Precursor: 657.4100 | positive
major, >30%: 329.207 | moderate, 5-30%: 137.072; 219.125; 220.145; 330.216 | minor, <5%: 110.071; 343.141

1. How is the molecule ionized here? [2M+H]+
2. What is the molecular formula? C17H24N6O
3. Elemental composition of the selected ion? C34H49N12O2+
4. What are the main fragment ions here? 329.207 C17H25N6O+, 220.145 C12H18N3O+, 219.125 C11H15N4O+, 137.072 C7H9N2O+
5. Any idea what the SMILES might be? n1ncccc1N(C)C1CCN(C(=O)c2cnn(C(C)C)c2)CC1
6. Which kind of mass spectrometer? Bruker timsTOF Pro 2
7. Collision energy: 40 eV
8. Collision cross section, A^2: 255.6
